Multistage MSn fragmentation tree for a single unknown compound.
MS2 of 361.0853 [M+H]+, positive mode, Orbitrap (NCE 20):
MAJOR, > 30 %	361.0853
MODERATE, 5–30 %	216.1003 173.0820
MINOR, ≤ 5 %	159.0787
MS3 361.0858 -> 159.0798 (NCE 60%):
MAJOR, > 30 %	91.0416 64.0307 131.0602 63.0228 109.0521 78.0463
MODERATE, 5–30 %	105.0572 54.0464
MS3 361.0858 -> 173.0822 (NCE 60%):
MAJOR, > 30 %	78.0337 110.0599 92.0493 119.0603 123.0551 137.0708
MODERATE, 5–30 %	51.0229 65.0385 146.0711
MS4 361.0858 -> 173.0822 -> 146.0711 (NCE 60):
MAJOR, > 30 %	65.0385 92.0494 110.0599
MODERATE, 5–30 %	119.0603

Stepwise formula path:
C17H15ClFN4O2+ -(C8H6ClFO2)-> C9H9N4+ -(CHN)-> C8H8N3+
formula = C17H14ClFN4O2
smiles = O=C(COc1ccc(F)cc1Cl)NCc1ccc(-n2ccnc2)nc1
